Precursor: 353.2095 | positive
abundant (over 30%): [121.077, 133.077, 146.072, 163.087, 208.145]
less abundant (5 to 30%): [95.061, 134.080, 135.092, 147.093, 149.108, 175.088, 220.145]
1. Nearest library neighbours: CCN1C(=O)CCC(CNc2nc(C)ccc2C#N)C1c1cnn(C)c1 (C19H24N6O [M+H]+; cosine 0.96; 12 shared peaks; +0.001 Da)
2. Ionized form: [M+H]+
3. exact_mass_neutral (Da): 352.2012
4. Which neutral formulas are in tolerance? C19H24N6O (+3.0 ppm), C17H34Cl2N2O (-7.4 ppm), C16H30F2N2O2S (+7.4 ppm); 36 CHNOPSFCl formulas within 10 ppm
5. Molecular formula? C19H24N6O
6. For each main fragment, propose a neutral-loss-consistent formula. 220.145 C12H18N3O+, 208.145 C11H18N3O+, 175.088 C10H11N2O+, 163.087 C9H11N2O+, 149.108 C9H13N2+, 146.072 C8H8N3+, 133.077 C8H9N2+, 121.077 C7H9N2+
7. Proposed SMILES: CCN1C(=O)CCC(CNc2nccc(C)c2C#N)C1c1cnn(C)c1
8. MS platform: Bruker timsTOF Pro 2
9. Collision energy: 40 eV
10. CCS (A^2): 186.7
